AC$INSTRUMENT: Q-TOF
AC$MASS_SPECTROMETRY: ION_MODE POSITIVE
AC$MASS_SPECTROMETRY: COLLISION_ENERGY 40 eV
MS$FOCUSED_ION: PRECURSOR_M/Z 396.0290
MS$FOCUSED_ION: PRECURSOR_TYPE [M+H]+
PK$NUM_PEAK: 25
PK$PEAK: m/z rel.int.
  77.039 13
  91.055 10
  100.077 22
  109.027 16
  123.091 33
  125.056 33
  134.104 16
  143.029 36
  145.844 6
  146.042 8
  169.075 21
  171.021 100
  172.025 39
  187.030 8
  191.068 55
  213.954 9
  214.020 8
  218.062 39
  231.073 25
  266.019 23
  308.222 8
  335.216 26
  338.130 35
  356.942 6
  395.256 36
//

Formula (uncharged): C15H13ClF3NO4S. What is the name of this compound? 4-chloro-2,5-dimethoxy-N-[2-(trifluoromethyl)phenyl]benzene-1-sulfonamide. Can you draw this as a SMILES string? COc1cc(S(=O)(=O)Nc2ccccc2C(F)(F)F)c(OC)cc1Cl.
